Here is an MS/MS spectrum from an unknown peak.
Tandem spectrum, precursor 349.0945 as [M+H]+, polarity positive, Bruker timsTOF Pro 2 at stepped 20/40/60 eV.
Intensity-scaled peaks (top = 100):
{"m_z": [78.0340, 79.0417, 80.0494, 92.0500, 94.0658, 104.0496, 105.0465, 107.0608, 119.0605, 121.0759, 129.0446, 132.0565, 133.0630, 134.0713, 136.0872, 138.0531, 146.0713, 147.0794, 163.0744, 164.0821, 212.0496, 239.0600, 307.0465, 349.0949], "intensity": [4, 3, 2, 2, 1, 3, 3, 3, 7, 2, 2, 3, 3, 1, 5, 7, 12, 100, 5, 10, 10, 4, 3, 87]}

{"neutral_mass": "348.0868", "precursor_ion": "C13H16F3N4O2S+", "fragments": "212.0496 C8H10N3O2S+; 146.0713 C8H8N3+; 138.0531 C5H7F3N+", "formula": "C13H15F3N4O2S", "rdbe": "7", "groups": "sulfonamide, pyridine, pyrazole, trifluoromethyl", "smiles": "C=CCN(CC(F)(F)F)S(=O)(=O)c1cnc2c(c1)c(C)nn2C"}
